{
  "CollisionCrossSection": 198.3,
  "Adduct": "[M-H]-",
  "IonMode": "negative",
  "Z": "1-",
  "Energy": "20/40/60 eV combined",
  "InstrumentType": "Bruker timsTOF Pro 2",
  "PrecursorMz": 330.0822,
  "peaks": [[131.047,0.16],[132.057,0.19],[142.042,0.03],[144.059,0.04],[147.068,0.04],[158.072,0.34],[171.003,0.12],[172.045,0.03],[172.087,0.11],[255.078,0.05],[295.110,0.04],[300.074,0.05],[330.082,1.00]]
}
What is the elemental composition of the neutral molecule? C17H15ClFN3O. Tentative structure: Fc1ccc(C2CN(c3nc4ccccc4[nH]3)CCO2)c(Cl)c1. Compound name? 2-[2-(2-chloro-4-fluorophenyl)morpholin-4-yl]-1H-1,3-benzodiazole.
